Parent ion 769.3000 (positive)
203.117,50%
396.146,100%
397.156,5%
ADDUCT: [2M+Na]+
FORMULA: C20H24ClN3O2
GROUPS: methoxy, urea, benzene ring, pyridine, aryl chloride
NAME: 3-(4-chloro-2,3-dihydro-1H-inden-1-yl)-1-[(4-methoxy-3,5-dimethylpyridin-2-yl)methyl]-1-methylurea
SMILES: COc1c(C)cnc(CN(C)C(=O)NC2CCc3c(Cl)cccc32)c1C
INSTRUMENT: Bruker timsTOF Pro 2
COLLISION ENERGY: 40 eV
CCS: 260.8
